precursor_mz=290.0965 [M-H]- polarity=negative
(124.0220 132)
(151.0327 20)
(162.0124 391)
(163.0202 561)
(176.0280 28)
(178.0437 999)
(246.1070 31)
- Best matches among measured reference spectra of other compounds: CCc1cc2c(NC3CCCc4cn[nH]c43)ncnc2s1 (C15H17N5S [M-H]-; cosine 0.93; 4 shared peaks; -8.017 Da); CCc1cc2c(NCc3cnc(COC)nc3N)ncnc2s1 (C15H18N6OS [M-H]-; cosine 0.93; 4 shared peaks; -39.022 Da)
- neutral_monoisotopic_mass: 291.1041
- Composition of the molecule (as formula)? C14H17N3O2S
- Structure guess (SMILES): CCc1cc2c(N3CC(C)C(C(=O)O)C3)ncnc2s1
- Which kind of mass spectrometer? Orbitrap ID-X
- Energy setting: NCE 60
